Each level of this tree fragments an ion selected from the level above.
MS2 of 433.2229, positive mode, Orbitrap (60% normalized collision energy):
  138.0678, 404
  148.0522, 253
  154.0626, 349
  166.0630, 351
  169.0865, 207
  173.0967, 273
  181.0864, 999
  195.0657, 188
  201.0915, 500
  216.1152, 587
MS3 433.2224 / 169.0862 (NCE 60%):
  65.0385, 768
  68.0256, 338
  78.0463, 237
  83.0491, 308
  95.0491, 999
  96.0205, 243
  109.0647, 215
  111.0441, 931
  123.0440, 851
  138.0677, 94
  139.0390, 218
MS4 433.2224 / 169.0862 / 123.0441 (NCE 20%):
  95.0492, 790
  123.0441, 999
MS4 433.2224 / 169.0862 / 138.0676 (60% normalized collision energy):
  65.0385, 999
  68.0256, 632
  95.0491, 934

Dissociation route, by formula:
C24H33O7+, minus C15H20O4 gives C9H13O3+, minus C2H6O gives C7H7O2+
C24H33O7+, minus C15H20O4 gives C9H13O3+, minus CH3O gives C8H10O2+
- Which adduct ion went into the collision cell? [M+H]+
- From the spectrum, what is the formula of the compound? C24H32O7
- Which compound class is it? Lignans, neolignans and related compounds > Furanoid lignans > Tetrahydrofuran lignans
- Structure, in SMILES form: COc1cc(C2OC(c3cc(OC)c(OC)c(OC)c3)C(C)C2C)cc(OC)c1OC
- Name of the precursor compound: (2R,3R,4R,5R)-3,4-dimethyl-2,5-bis(3,4,5-trimethoxyphenyl)oxolane
